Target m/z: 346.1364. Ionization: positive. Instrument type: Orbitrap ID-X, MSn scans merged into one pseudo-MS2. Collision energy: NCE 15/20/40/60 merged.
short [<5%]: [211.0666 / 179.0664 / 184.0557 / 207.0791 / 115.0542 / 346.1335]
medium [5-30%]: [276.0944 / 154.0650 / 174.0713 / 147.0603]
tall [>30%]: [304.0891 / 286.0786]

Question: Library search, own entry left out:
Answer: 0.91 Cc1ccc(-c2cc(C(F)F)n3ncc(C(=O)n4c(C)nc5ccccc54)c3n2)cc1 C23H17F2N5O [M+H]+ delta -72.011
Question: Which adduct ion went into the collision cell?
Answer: [M+H]+
Question: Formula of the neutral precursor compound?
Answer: C18H17F2N3O2
Question: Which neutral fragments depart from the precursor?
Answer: C3H6 (propene) to 304.0891
Question: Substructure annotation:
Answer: ester, benzene ring, pyrazole, pyrimidine
Question: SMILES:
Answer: Cc1ccc(-c2cc(C(F)F)n3ncc(C(=O)OC(C)C)c3n2)cc1
